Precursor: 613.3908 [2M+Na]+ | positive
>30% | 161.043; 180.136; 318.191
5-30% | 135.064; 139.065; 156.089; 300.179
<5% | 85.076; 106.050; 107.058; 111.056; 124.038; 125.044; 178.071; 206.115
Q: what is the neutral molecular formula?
C14H25N5O2
Annotated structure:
n1(C)nnc(NC(=O)NC(C)(CO)C2CCCCC2)c1C
Title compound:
1-(2-cyclohexyl-1-hydroxypropan-2-yl)-3-(1,5-dimethyl-1H-1,2,3-triazol-4-yl)urea
Which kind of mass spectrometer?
Bruker timsTOF Pro 2
CE:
60 eV
CCS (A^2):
252.4
